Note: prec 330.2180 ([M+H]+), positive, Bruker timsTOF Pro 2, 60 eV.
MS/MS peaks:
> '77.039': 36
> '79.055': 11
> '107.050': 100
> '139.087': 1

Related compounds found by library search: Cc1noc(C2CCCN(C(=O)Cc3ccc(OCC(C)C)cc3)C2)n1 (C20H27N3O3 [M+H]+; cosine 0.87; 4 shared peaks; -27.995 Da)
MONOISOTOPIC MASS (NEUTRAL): 329.2103
Candidate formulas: C12H27N9S (-0.9 ppm), C19H27N3O2 (+1.2 ppm), C14H30F3N3S (-1.6 ppm), C18H32ClNO2 (-4.4 ppm); 20 CHNOPSFCl formulas within 10 ppm
What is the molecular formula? C19H27N3O2
Unsaturation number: 8
In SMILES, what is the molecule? Cc1nnc(C2CCCN(Cc3cccc(OC(C)(C)C)c3)C2)o1
Identify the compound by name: 1-{[3-(tert-butoxy)phenyl]methyl}-3-(5-methyl-1,3,4-oxadiazol-2-yl)piperidine
